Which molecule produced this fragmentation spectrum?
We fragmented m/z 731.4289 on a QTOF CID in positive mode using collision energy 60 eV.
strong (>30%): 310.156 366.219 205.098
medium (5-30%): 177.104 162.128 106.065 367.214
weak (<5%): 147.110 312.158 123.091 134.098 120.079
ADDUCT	[2M+H]+
PRECURSOR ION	C44H55N6O4+
FRAGMENTS	366.219 C22H28N3O2+, 310.156 C18H20N3O2+, 205.098 C11H13N2O2+, 177.104 C10H13N2O+, 162.128 C11H16N+, 106.065 C7H8N+
FORMULA	C22H27N3O2
GROUPS	amide, lactam, benzene ring, pyridine
SMILES	CCC(C)c1ccccc1N1CC(C(=O)NCc2ccc(C)nc2)CC1=O
